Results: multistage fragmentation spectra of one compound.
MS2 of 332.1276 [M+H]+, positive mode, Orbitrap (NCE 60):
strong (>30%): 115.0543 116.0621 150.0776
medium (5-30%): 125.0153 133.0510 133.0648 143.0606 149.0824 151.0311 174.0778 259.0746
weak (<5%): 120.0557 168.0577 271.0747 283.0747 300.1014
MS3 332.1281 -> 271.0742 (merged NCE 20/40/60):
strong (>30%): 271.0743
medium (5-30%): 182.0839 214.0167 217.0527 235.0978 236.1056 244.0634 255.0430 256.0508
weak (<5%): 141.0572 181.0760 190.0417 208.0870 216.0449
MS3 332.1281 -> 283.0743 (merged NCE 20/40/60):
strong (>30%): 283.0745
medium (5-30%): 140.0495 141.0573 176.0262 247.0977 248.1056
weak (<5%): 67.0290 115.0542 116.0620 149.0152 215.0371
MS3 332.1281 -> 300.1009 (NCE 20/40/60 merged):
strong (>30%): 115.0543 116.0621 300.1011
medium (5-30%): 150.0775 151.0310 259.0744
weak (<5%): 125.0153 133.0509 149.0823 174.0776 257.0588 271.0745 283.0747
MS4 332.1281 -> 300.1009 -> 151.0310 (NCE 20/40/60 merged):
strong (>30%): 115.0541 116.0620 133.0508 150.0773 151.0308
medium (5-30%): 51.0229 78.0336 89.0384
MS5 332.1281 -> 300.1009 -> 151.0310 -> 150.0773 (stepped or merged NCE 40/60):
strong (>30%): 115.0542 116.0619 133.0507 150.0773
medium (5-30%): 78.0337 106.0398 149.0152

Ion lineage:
C16H19ClN5O+ -(C2H7NO)-> C14H12ClN4+
C16H19ClN5O+ -(CH7NO)-> C15H12ClN4+
C16H19ClN5O+ -(CH4O)-> C15H15ClN5+ -(C6H7N5)-> C9H8Cl+
- Molecular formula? C16H18ClN5O
- Candidate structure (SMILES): COC(C)(CNc1ncnc2c1cnn2C)c1cccc(Cl)c1
